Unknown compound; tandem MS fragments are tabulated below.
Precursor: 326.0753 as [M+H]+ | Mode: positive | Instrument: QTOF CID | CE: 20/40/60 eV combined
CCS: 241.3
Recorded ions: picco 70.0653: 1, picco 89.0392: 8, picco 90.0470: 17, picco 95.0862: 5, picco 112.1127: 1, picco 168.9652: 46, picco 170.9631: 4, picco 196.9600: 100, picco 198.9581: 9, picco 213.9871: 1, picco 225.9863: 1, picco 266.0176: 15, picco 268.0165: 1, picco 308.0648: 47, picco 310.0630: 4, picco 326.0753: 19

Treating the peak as [M+H]+ leaves a neutral of 326.0753 - 1.0073 = 325.0680 Da.
Allowing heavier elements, C15H20BrNO2 fits at +0.9 ppm (RDBE 6).
Major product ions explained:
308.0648 C15H19BrNO+, loss of water (H2O)
266.0176 C12H13BrNO+, loss of C3H8O
196.9600 C8H6BrO+, loss of C7H15NO
168.9652 C7H6Br+, loss of C8H15NO2
95.0862 C7H11+, loss of C8H10BrNO2
90.0470 C7H6+, loss of C8H15BrNO2
89.0392 C7H5+, loss of C8H16BrNO2
Product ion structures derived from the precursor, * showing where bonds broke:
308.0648 *C(C)CC1CCCN1C(=O)c1cc(C)cc(Br)c1
266.0176 *C1CCCN1C(=O)c1cc(C)cc(Br)c1
196.9600 *C(=O)c1cc(C)cc(Br)c1
168.9652 *c1cc(C)cc(Br)c1
Name: 1-[1-(3-bromo-5-methylbenzoyl)pyrrolidin-2-yl]propan-2-ol; Formula: C15H20BrNO2; SMILES: Cc1cc(Br)cc(C(=O)N2CCCC2CC(C)O)c1
